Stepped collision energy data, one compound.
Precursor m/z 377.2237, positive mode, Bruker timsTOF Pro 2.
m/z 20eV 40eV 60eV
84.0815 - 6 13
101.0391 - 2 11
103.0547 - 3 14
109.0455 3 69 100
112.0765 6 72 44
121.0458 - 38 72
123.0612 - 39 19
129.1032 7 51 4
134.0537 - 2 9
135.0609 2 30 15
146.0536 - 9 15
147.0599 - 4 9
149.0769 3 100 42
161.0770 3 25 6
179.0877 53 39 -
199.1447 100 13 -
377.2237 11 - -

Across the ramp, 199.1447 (C10H19N2O2+) is the base peak at the low end and 109.0455 (C7H6F+) at the high end.
Adduct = [M+H]+
Fragments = 199.1447 C10H19N2O2+; 179.0877 C11H12FO+; 161.0770 C11H10F+; 149.0769 C10H10F+; 146.0536 C10H7F+; 135.0609 C9H8F+; 129.1032 C6H13N2O+; 123.0612 C8H8F+
Formula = C21H29FN2O3
Smiles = C(=O)(NC1(c2ccc(F)cc2)CCOCC1)C1CCN(C(=O)C(C)C)CC1
